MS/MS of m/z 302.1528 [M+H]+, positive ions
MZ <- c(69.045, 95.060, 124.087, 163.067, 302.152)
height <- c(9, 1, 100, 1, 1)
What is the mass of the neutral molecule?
301.1451
Neutral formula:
C14H16FN7
From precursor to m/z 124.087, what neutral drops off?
C8H7FN4
Functional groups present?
secondary amine, benzene ring, pyrazole, aryl fluoride
Structure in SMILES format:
Cc1ccc(F)c(-n2nnnc2CNCCn2cccn2)c1
Which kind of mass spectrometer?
Bruker timsTOF Pro 2
Which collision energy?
20 eV
CCS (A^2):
168.3
